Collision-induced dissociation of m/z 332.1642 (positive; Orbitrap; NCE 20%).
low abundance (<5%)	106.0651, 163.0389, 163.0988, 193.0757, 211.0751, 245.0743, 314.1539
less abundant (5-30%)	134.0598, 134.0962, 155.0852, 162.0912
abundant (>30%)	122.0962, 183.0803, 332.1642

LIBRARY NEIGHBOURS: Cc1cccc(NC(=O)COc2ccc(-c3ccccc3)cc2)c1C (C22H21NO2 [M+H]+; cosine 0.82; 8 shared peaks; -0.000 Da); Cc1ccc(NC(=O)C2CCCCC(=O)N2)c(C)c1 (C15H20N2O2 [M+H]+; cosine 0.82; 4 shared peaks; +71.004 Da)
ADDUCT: [M+H]+
FORMULA: C22H21NO2
FRAGMENTS: 183.0803 C13H11O+, 134.0962 C9H12N+, 122.0962 C8H12N+
GROUPS: amide, benzene ring
SMILES: CCc1ccc(NC(=O)COc2ccccc2-c2ccccc2)cc1
NAME: 2-([1,1'-biphenyl]-2-yloxy)-N-(4-ethylphenyl)acetamide
